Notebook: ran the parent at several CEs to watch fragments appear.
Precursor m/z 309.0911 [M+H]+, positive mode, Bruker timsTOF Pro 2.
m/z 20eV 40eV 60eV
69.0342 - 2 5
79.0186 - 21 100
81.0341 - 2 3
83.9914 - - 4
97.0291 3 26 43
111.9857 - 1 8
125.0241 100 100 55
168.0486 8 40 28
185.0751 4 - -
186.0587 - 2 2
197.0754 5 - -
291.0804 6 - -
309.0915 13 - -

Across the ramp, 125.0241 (C6H5O3+) is the base peak at the low end and 79.0186 (C5H3O+) at the high end.
FRAGMENTS: 168.0486 C8H10NOS+, 125.0241 C6H5O3+, 97.0291 C5H5O2+, 79.0186 C5H3O+
FORMULA: C14H16N2O4S
SMILES: CC(C)(C)c1nc(C(=O)NCc2ccc(C(=O)O)o2)cs1
